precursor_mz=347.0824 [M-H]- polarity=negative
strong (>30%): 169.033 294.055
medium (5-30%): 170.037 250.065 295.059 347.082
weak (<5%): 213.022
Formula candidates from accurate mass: C20H16ClF3 (+1.2 ppm), C15H16N4O4S (+1.3 ppm), C18H15F3N2S (-3.2 ppm), C19H18ClFO3 (-9.1 ppm); 108 CHNOPSFCl formulas within 10 ppm
Suggest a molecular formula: C15H16N4O4S
Name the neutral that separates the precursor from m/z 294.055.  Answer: C3H3N
Candidate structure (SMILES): CCc1ccc(S(=O)(=O)Nc2ccn(CCC#N)n2)cc1C(=O)O
Which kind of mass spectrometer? Bruker timsTOF Pro 2
Energy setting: 20 eV
Collision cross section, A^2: 172.2
